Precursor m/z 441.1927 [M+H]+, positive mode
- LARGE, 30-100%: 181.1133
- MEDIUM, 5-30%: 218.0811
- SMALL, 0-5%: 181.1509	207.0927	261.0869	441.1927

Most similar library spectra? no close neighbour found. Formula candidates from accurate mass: C23H25FN4O4 (-1.3 ppm), C16H25FN10O2S (-2.8 ppm), C18H34ClF4O3P (-3.6 ppm); 91 CHNOPSFCl formulas within 5 ppm. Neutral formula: C23H25FN4O4. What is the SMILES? O=C1CC(NC(=O)N2CCN(c3ccc(F)cc3)CC2)CN1c1ccc2c(c1)OCCO2. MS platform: Orbitrap ID-X. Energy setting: 20% (normalized).
